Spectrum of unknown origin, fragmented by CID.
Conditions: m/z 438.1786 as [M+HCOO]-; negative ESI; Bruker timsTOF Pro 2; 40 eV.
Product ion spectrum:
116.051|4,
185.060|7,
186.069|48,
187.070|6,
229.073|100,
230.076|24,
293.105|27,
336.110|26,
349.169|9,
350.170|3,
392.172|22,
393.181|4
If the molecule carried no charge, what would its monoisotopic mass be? 393.1801. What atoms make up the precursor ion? C22H24N5O5-. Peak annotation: 393.181 C21H23N5O3-; 392.172 C21H22N5O3-; 349.169 C20H21N4O2-; 336.110 C17H14N5O3-; 293.105 C16H13N4O2-; 229.073 C11H9N4O2-; 186.069 C10H8N3O-; 116.051 C8H6N-. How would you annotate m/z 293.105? C16H13N4O2-. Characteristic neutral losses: CH2O2 (formic acid from the adduct) to 392.172. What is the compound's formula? C21H23N5O3. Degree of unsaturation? 13. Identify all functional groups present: amide; benzene ring; pyridine; pyrazole. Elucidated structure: CC(C)(C)Oc1ccc(CNC(=O)c2cc(C(N)=O)n(-c3ccccc3)n2)cn1.
